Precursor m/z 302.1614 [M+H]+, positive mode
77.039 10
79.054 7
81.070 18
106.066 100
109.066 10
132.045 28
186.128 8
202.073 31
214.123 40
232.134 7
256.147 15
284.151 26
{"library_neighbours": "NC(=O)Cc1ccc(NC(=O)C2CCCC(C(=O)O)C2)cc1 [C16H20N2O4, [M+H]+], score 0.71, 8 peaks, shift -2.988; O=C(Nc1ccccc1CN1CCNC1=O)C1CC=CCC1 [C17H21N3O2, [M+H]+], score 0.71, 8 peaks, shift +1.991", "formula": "C15H19N5O2", "diagnostic_ions": "77.039 = phenyl", "smiles": "n1n[nH]c(Cc2ccc(NC(=O)C3(O)CCCCC3)cc2)n1", "instrument": "Bruker timsTOF Pro 2", "collision_energy": "stepped 20/40/60 eV", "ccs": "179.0"}
